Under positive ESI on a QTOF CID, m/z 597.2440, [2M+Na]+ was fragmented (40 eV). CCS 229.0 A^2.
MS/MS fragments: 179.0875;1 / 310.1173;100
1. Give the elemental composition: C15H17N3O3
2. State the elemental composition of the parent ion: C30H34N6NaO6+
3. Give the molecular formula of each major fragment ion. 310.1173 C15H17N3NaO3+
